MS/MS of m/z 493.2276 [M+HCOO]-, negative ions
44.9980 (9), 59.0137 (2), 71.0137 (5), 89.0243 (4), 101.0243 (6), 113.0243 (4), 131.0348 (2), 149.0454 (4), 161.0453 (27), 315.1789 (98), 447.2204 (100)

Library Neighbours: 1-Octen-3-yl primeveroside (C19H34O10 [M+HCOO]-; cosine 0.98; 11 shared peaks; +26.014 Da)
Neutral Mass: 448.2308
Candidate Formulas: C21H36O10 (-3.2 ppm), C17H31F2N8O2P (+4.1 ppm), C23H30F6N2 (-4.3 ppm), C26H29FN4O2 (+4.3 ppm); 73 CHNOPSFCl formulas within 5 ppm
Formula: C21H36O10
Fragments: 161.0453 C6H9O5-; 101.0243 C4H5O3-; 44.9980 CHO2-
Diagnostic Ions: 113.0243 = hexuronic-acid or hexose ring fragment; 59.0137 = acetate or sugar cross-ring ion
Groups: alcohol, glycoside, prenyl
Smiles: C=CC(C)(CCC=C(C)C)OC1OC(COC2OCC(O)C(O)C2O)C(O)C(O)C1O
Name: (R)-Linalyl beta-vicianoside
Reported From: Vincetoxicum mongolicum
Instrument: Orbitrap ID-X
Collision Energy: NCE 20%
